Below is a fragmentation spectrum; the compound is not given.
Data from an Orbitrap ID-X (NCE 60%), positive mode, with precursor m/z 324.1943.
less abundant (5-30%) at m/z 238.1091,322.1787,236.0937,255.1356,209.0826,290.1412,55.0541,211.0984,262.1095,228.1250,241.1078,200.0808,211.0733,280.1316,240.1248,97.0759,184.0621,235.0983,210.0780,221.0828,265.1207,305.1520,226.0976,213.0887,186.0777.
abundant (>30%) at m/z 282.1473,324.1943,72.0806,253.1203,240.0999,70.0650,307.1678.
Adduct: [M+H]+
Neutral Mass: 323.1858
Precursor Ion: C17H22N7+
Fragments: 282.1473 C14H16N7+; 253.1203 C13H13N6+; 240.0999 C11H10N7+; 72.0806 C4H10N+; 70.0650 C4H8N+
Formula: C17H21N7
Class: Naphthyridines
Smiles: N#Cc1c(N2CCCC2)nc(N)c2c(N)nc(N3CCCC3)cc12
